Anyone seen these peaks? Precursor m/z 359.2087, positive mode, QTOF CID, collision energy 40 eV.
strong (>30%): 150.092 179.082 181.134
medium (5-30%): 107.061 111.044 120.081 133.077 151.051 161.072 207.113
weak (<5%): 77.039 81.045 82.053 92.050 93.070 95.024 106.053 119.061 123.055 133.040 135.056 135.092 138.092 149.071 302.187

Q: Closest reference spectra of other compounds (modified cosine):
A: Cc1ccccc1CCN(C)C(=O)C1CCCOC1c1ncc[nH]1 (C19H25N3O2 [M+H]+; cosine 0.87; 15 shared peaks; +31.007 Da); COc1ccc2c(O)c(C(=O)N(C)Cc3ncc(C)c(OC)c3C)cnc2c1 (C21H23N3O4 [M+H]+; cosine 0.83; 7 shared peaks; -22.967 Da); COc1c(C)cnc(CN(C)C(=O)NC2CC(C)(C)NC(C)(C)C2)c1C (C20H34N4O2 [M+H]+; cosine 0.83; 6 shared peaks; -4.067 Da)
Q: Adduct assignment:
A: [M+H]+
Q: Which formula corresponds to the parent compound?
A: C19H26N4O3
Q: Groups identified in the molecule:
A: amide, methoxy, pyridine, imidazole
Q: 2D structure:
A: n1cc[nH]c1C1OCCCC1C(=O)N(C)Cc1ncc(C)c(OC)c1C
